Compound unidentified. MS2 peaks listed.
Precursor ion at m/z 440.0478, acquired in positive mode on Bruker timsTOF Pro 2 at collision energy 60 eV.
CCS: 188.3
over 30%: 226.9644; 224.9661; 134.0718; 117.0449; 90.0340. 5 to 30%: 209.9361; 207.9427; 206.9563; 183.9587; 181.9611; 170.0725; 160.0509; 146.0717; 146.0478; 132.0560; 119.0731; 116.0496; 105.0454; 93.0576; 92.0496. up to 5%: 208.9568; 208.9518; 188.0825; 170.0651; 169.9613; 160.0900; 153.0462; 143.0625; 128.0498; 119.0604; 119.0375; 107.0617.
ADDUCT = [M+H]+
FORMULA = C18H14BrN7O2
SMILES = O=C(CCn1cnc2ccc(Br)cc2c1=O)Nc1cccc(-n2cnnn2)c1
